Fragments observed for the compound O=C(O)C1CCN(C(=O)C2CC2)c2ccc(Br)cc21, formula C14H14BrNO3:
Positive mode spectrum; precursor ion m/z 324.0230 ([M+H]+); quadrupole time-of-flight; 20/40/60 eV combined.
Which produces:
{{69.0344, 21} C4H5O+,{130.0656, 28} C9H8N+,{131.0730, 17} C9H9N+,{209.9919, 100} C9H9BrN+,{255.9974, 14} C10H11BrNO2+,{278.0181, 6} C13H13BrNO+,{324.0238, 14} C14H15BrNO3+}
